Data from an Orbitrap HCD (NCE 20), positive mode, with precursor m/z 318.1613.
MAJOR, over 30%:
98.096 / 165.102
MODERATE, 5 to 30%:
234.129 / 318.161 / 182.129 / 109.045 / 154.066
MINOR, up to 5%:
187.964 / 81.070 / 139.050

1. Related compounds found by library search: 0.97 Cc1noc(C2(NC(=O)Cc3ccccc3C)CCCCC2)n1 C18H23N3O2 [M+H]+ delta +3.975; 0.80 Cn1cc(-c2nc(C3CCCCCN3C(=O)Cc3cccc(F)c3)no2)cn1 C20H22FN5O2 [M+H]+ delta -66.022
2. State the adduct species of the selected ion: [M+H]+
3. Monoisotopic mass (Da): 317.1540
4. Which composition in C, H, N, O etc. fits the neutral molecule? C17H20FN3O2
5. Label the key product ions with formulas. 234.129 C14H17FNO+, 165.102 C9H13N2O+, 98.096 C6H12N+
6. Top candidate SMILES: Cc1noc(C2(NC(=O)Cc3ccc(F)cc3)CCCCC2)n1
